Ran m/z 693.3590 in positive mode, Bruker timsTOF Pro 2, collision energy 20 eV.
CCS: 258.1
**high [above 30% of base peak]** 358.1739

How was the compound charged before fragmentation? [2M+Na]+
Neutral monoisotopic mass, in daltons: 335.1845
From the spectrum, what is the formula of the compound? C17H25N3O4
What's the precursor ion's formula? C34H50N6NaO8+
Main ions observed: 358.1739 C17H25N3NaO4+
